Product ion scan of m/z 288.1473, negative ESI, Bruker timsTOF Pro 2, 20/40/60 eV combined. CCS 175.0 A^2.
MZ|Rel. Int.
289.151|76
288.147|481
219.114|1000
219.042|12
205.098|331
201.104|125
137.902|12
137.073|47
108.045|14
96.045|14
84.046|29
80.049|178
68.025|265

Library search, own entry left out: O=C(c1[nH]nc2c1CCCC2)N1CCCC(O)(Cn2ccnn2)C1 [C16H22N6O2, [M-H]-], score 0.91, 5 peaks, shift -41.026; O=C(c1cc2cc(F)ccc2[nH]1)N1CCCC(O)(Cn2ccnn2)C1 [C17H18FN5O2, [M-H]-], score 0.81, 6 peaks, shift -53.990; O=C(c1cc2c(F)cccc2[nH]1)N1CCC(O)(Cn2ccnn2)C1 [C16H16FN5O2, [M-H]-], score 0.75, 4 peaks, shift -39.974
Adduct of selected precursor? [M-H]-
Possible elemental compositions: C9H22F3N5S (-0.8 ppm), C14H19N5O2 (+2.4 ppm), C14H27NOS2 (+4.0 ppm), C9H20ClN9 (+5.4 ppm); 12 CHNOPSFCl formulas within 10 ppm
Determine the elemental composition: C14H19N5O2
Molecular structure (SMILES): Cc1cc[nH]c1C(=O)N1CCCC(O)(Cn2ccnn2)C1
Record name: 1-(3-methyl-1H-pyrrole-2-carbonyl)-3-[(1H-1,2,3-triazol-1-yl)methyl]piperidin-3-ol
